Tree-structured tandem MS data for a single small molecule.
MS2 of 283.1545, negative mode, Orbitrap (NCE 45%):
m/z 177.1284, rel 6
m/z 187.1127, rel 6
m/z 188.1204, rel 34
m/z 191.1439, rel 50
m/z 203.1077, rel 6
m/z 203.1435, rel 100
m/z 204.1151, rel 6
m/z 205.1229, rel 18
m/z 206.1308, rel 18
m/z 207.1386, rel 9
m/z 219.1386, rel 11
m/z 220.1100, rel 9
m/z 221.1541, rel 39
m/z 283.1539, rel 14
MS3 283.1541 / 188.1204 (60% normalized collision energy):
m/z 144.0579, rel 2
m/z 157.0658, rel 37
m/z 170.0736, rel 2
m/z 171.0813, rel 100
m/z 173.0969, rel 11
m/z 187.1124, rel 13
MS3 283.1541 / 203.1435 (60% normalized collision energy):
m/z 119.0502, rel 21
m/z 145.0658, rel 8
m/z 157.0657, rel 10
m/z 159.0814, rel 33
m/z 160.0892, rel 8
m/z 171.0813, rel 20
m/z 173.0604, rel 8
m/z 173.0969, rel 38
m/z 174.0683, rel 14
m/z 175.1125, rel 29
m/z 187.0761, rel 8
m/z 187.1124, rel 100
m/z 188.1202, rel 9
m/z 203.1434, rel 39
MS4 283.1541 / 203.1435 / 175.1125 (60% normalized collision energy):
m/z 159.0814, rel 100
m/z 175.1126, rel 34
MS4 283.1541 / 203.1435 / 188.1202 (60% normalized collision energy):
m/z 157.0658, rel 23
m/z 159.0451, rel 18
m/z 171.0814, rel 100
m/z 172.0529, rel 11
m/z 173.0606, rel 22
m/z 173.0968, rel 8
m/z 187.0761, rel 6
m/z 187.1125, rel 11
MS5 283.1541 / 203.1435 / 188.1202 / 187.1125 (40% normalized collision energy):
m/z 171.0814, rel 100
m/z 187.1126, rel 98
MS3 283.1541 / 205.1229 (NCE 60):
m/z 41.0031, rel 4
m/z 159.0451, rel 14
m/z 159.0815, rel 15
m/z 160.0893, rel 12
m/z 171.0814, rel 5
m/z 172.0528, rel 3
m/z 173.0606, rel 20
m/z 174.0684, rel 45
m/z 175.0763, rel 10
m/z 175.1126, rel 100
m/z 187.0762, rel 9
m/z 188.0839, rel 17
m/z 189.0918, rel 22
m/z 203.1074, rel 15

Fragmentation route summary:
C15H23O5-, minus C2H7O4 gives C13H16O-
C15H23O5-, minus CH4O4 gives C14H19O-, minus C2H4 gives C12H15O-
C15H23O5-, minus CH4O4 gives C14H19O-, minus CH3 gives C13H16O-, minus H gives C13H15O-
C15H23O5-, minus C2H6O3 gives C13H17O2-
1. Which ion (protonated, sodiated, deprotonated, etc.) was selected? [M-H]-
2. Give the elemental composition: C15H24O5
3. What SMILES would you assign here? CC1(C)CCCC2(C)C1C(O)C=C(CO)C2(O)C(=O)O
